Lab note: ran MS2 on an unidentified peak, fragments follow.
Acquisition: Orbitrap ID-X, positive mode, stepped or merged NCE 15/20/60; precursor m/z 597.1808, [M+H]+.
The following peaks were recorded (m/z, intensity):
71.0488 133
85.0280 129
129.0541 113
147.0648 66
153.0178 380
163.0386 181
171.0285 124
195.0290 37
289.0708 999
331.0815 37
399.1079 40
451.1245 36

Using [M+H]+, the arithmetic 597.1808 - 1.0073 gives 596.1735 Da for M.
Mass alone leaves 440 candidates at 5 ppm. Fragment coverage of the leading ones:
C25H28N10O4S2 -0.2 ppm, 100%
C30H22F2N8O4 +0.5 ppm, 100%
C27H32O15 -1.0 ppm, 100%
Equal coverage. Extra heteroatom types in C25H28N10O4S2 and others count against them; C27H32O15 stands (-1.0 ppm, RDBE 12).
Taking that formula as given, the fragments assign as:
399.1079 C21H19O8+, loss of C6H14O7
289.0708 C15H13O6+, loss of C12H20O9
171.0285 C7H7O5+, loss of C20H26O10
163.0386 C9H7O3+, loss of C18H26O12
153.0178 C7H5O4+, loss of C20H28O11
147.0648 C6H11O4+, loss of C21H22O11
129.0541 C6H9O3+, loss of C21H24O12
85.0280 C4H5O2+, loss of C23H28O13
71.0488 C4H7O+, loss of C23H26O14
Which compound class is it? Phenylpropanoids and polyketides > Flavonoids
So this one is Neoeriocitrin, C27H32O15, with SMILES CC1OC(OC2C(Oc3cc(O)c4c(c3)OC(c3ccc(O)c(O)c3)CC4=O)OC(CO)C(O)C2O)C(O)C(O)C1O.
